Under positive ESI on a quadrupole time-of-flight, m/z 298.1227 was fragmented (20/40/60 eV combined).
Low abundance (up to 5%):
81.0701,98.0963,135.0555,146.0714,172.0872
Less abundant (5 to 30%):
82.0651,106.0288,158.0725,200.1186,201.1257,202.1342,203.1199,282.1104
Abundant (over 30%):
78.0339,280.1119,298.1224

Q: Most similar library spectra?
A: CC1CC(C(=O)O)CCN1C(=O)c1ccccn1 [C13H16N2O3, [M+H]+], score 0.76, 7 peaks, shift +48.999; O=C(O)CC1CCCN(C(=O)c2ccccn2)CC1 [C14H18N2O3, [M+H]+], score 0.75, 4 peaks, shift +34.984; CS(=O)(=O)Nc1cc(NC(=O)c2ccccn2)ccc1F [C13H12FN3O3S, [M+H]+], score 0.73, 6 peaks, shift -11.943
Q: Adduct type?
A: [M+H]+
Q: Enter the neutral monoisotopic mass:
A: 297.1147
Q: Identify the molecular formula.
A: C13H19N3O3S
Q: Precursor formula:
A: C13H20N3O3S+
Q: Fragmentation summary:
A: 280.1119 C13H18N3O2S+; 202.1342 C12H16N3+; 200.1186 C12H14N3+; 106.0288 C6H4NO+; 78.0339 C5H4N+
Q: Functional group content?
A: amide; sulfonamide; pyridine; piperidine
Q: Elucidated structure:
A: CS(=O)(=O)NCC1CCCCN1C(=O)c1ccccn1
Q: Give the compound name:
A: N-{[1-(pyridine-2-carbonyl)piperidin-2-yl]methyl}methanesulfonamide
